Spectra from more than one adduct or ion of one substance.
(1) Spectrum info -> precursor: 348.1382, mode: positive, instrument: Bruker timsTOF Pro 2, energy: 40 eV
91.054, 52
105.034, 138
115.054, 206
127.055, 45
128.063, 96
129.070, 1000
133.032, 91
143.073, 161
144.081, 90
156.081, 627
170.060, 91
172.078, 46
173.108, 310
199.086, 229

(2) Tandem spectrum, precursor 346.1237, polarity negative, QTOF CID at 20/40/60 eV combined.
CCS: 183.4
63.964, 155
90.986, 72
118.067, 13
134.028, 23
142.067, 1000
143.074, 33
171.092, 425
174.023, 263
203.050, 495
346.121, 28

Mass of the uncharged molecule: 347.1309 from 348.1382 as [M+H]+, 347.1310 from 346.1237 as [M-H]-.
{"formula": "C17H21N3O3S", "fragments": "from the [M-H]- precursor, 203.050 C7H11N2O3S-; 174.023 C6H8NO3S-; 171.092 C11H11N2-; 142.067 C10H8N-; 63.964 O2S-", "smiles": "N#CC1CN(C(=O)NCC2CCCS2(=O)=O)CC1c1ccccc1"}
